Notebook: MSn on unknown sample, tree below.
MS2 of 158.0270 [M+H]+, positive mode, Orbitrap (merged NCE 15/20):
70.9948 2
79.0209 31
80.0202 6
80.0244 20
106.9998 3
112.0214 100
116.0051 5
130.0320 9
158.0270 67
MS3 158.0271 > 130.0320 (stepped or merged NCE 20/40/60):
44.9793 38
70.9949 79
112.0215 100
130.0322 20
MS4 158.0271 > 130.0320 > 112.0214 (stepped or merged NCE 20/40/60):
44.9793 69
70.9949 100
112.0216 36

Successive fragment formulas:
C6H8NO2S+ -(CO)-> C5H8NOS+ -(H2O)-> C5H6NS+
1. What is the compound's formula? C6H7NO2S
2. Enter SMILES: Cc1nc(CC(=O)O)cs1
